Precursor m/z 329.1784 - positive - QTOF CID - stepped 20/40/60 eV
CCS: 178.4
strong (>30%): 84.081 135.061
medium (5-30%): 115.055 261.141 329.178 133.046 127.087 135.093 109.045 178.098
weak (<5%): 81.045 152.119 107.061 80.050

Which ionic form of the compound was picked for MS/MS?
[M+H]+
Which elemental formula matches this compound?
C18H21FN4O
Q: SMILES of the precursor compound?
O=C(NC1CCc2c(F)cccc21)N1CCCCC1c1cn[nH]c1
